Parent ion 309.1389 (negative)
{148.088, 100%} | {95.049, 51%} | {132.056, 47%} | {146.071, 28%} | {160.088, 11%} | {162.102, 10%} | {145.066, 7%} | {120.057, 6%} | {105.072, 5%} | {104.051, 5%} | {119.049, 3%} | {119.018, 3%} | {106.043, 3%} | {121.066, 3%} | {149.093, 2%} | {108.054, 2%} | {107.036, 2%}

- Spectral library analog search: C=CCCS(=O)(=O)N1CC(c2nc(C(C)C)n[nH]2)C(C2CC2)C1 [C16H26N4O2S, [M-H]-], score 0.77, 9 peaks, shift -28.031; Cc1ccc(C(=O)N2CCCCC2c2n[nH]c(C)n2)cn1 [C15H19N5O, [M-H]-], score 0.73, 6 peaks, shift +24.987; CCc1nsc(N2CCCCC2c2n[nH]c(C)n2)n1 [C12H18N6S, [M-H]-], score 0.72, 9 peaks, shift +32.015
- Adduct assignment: [M-H]-
- Molecule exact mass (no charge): 310.1463
- Which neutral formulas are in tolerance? C14H22N4O2S (-0.5 ppm), C9H17F3N8O (-5.0 ppm), C10H22N4O7 (-8.6 ppm), C9H20ClFN8O (+9.4 ppm); 29 CHNOPSFCl formulas within 10 ppm
- Assigned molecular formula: C14H22N4O2S
- Which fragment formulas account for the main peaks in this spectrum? 162.102 C9H12N3-; 160.088 C9H10N3-; 148.088 C8H10N3-; 146.071 C8H8N3-; 132.056 C7H6N3-; 120.057 C6H6N3-; 119.018 C4H7O2S-
- Proposed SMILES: Cc1n[nH]c(C2CN(S(=O)(=O)C3(C)CC3)CC2C2CC2)n1
- Instrument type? Bruker timsTOF Pro 2
- Which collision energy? 60 eV
- Collision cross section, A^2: 181.5
